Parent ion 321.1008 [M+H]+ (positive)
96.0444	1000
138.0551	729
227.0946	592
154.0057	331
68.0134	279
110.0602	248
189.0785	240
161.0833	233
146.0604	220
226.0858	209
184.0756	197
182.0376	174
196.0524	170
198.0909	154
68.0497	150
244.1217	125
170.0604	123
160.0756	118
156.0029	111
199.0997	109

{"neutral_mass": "320.0928", "candidate_formulas": "C17H12F4N2 (-0.4 ppm), C8H19Cl2FN6O2 (+1.5 ppm), C16H17ClN2O3 (+2.4 ppm), C14H16N4O3S (-2.5 ppm), C13H21ClN2O3S (-8.2 ppm); 75 CHNOPSFCl formulas within 10 ppm", "formula": "C16H17ClN2O3", "precursor_ion": "C16H18ClN2O3+", "fragments": "154.0057 C7H5ClNO+; 146.0604 C9H8NO+; 138.0551 C7H8NO2+; 110.0602 C6H8NO+; 96.0444 C5H6NO+", "groups": "amide, benzene ring, aryl chloride", "smiles": "CCc1noc(C)c1C(=O)N1CC(C)Oc2c(Cl)cccc21", "instrument": "Bruker timsTOF Pro 2", "collision_energy": "40 eV", "ccs": "171.2"}
